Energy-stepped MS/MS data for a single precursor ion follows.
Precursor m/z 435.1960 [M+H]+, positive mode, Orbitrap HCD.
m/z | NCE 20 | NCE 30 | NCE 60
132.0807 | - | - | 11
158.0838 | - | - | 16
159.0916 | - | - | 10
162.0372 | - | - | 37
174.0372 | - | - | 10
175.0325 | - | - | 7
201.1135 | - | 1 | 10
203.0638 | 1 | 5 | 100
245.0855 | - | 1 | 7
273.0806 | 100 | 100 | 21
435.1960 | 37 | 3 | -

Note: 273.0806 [C13H13N4OS+] is the top peak at low CE, replaced by 203.0638 [C11H11N2S+] once the energy is high.
Determine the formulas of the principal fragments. 273.0806 C13H13N4OS+, 203.0638 C11H11N2S+, 201.1135 C11H13N4+, 158.0838 C10H10N2+, 132.0807 C9H10N+
Elemental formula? C23H26N6OS
Tentative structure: Cc1ccc(N2CCn3c(SCC(=O)N4CCN(c5ccccc5)CC4)nnc32)cc1
